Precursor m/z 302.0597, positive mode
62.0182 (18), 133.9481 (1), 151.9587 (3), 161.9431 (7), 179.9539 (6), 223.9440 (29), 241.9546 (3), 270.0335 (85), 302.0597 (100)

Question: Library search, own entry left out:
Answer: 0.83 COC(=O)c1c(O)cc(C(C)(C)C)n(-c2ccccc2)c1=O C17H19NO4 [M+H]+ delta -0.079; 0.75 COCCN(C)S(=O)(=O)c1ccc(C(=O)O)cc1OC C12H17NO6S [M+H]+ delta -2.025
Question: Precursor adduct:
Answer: [M+H]+
Question: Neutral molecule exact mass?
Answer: 301.0521
Question: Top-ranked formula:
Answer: C14H11N3O3S
Question: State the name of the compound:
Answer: nocodazole
Question: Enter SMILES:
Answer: COC(=O)Nc1nc2ccc(C(=O)c3cccs3)cc2[nH]1
Question: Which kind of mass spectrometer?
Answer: Orbitrap ID-X
Question: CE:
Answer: NCE 20%
